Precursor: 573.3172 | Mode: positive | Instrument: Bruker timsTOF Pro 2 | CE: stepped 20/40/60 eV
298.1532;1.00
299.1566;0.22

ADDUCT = [2M+Na]+
FORMULA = C15H21N3O2
PRECURSOR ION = C30H42N6NaO4+
